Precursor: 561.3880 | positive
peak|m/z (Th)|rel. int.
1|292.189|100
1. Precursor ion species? [2M+Na]+
2. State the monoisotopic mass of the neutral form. 269.1991
3. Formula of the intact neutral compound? C15H27NO3
4. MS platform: Bruker timsTOF Pro 2
5. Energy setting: 60 eV
6. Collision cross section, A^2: 247.4
